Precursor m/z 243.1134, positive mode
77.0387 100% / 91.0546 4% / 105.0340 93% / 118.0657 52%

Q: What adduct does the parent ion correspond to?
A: [M+H]+
Q: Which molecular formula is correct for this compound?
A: C14H14N2O2
Q: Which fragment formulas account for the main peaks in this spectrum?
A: 118.0657 C8H8N+; 105.0340 C7H5O+; 77.0387 C6H5+
Q: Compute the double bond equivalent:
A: 9
Q: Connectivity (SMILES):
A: COc1cccc(N(C)C(=O)c2ccccc2)n1
Q: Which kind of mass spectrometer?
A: Bruker timsTOF Pro 2
Q: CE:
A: 40 eV
Q: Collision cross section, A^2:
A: 151.7
